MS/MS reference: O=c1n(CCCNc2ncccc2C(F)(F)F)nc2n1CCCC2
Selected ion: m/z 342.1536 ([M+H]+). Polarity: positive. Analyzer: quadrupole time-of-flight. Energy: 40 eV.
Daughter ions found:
82.065 | 49;
114.092 | 44;
140.083 | 12 [C6H10N3O+];
151.099 | 8;
152.083 | 100 [C7H10N3O+];
163.068 | 7;
175.049 | 9 [C7H6F3N2+];
179.130 | 42;
180.114 | 57 [C9H14N3O+];
183.074 | 14;
203.080 | 27 [C9H10F3N2+];
302.142 | 12 [C15H17FN5O+]
